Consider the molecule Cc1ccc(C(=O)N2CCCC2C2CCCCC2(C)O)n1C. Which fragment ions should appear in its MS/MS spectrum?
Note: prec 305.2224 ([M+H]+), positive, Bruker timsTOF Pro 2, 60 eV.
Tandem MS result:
67.055 6
77.039 5
93.058 2
94.066 20
122.061 100
